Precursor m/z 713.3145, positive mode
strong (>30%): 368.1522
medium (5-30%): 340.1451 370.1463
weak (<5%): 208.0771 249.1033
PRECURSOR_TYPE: [2M+Na]+. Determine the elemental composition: C17H23N5OS. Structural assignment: C1CCCC(NC(=O)CSCc2nnnn2-c2ccccc2)C1C. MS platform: Bruker timsTOF Pro 2. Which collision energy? 40 eV. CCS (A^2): 276.0.
